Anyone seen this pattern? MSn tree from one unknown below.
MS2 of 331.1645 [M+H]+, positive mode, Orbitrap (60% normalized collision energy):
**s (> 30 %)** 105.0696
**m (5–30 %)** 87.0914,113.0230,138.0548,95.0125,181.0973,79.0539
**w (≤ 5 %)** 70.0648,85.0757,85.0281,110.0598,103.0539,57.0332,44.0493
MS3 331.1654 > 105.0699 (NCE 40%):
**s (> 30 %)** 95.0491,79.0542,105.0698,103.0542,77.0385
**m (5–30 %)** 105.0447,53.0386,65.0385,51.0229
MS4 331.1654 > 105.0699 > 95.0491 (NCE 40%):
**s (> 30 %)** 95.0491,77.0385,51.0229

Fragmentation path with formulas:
C18H23N2O4+ -(C10H14N2O4)-> C8H9+
1. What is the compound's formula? C18H22N2O4
2. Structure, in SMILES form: Cc1ccc(CC(=O)N2CCN(C(=O)C3CC3C(=O)O)CC2)cc1
